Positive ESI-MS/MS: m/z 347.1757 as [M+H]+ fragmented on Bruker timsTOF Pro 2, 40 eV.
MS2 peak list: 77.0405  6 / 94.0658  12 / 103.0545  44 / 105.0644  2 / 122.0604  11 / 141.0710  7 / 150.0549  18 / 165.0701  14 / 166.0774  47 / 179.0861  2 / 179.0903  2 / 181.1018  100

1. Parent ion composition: C22H23N2O2+
2. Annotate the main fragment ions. 181.1018 C14H13+, 166.0774 C13H10+, 165.0701 C13H9+, 150.0549 C8H8NO2+, 122.0604 C7H8NO+, 103.0545 C8H7+, 94.0658 C6H8N+, 77.0405 C6H5+
3. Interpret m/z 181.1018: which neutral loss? C8H10N2O2
4. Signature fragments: 77.0405 = phenyl
5. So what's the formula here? C22H22N2O2
6. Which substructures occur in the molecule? amide; benzene ring; pyridine
7. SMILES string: N(C(=O)Cn1ccc(C)cc1=O)C(C)(c1ccccc1)c1ccccc1
